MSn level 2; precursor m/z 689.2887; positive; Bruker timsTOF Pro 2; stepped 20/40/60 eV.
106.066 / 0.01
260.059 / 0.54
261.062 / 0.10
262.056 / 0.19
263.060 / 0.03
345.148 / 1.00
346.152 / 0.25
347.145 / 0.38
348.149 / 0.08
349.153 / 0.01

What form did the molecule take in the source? [2M+H]+
Molecular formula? C18H21ClN4O
Elucidated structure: Cc1cncc(CNc2ncc(C(=O)N3CCCCC3)cc2Cl)c1
